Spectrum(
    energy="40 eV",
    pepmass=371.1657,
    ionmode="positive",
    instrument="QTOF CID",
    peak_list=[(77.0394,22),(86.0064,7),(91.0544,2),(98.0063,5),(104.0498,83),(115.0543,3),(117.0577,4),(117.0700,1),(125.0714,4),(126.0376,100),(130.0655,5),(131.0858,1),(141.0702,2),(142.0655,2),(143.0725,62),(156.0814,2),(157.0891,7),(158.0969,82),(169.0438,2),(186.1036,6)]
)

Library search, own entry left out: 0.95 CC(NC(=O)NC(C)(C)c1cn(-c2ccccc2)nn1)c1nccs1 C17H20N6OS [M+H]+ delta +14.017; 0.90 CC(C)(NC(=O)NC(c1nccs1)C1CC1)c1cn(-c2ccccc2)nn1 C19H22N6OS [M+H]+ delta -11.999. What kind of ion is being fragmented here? [M+H]+. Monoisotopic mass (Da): 370.1576. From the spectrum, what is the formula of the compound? C18H22N6OS. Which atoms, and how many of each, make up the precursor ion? C18H23N6OS+. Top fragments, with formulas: 186.1036 C11H12N3+, 126.0376 C6H8NS+, 98.0063 C4H4NS+, 86.0064 C3H4NS+, 77.0394 C6H5+. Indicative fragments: 77.0394 = phenyl. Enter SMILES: c1csc(C(CC)NC(=O)NC(C)(C)c2cn(-c3ccccc3)nn2)n1.
